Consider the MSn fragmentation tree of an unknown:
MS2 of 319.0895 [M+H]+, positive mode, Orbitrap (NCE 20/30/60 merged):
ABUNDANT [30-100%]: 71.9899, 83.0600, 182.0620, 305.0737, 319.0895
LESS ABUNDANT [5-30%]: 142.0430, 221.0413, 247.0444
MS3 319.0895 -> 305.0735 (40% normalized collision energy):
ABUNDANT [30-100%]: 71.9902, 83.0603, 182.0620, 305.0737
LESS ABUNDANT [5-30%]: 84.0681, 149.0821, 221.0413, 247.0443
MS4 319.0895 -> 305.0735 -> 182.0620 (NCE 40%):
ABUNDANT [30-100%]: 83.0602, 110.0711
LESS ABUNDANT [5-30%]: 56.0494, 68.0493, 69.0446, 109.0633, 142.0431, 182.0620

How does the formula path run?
C11H19N4O3S2+ -(CH2)-> C10H17N4O3S2+ -(C3H7O3S)-> C7H10N4S+
Q: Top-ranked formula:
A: C11H18N4O3S2
Q: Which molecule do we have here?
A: 1-(cyclopropanesulfonyl)-4-[3-(methoxymethyl)-1,2,4-thiadiazol-5-yl]piperazine
Q: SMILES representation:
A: COCc1nsc(N2CCN(S(=O)(=O)C3CC3)CC2)n1
